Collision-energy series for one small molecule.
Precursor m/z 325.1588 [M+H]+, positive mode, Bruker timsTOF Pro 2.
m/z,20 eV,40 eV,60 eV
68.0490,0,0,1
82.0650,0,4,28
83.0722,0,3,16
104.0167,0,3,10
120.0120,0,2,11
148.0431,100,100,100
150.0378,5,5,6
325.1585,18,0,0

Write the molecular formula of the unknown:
C16H24N2O3S
Write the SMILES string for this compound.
CCCCc1ccc(NC(=O)CN2CCS(=O)(=O)CC2)cc1
